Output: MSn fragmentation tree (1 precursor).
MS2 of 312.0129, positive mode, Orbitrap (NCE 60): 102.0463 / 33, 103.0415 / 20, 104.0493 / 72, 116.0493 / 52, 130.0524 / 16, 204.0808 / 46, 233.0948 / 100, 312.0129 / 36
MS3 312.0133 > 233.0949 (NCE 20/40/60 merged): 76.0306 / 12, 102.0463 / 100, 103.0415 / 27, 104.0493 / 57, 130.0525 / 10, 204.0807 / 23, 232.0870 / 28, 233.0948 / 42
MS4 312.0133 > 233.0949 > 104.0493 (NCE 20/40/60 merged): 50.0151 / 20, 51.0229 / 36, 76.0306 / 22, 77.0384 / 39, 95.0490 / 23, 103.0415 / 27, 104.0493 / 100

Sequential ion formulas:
C15H11BrN3+ -(Br)-> C15H11N3+
1. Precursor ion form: [M+H]+
2. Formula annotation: C15H10BrN3
3. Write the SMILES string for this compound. Brc1ccc(-c2nc3n(n2)Cc2ccccc2-3)cc1
4. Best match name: 2-(4-bromophenyl)-5H-[1,2,4]triazolo[5,1-a]isoindole
